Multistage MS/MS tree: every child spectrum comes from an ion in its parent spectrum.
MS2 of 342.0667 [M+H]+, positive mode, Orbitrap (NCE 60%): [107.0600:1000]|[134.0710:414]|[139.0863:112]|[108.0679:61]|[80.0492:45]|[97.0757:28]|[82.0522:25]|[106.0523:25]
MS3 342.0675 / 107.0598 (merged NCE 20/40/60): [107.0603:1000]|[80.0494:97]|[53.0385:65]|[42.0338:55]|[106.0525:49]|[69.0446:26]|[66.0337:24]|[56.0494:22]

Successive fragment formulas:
C14H17ClN3O3S+, minus C8H10ClNO3S gives C6H7N2+
{"formula": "C14H16ClN3O3S", "smiles": "COC1(c2nccn2C)CN(S(=O)(=O)c2cccc(Cl)c2)C1"}
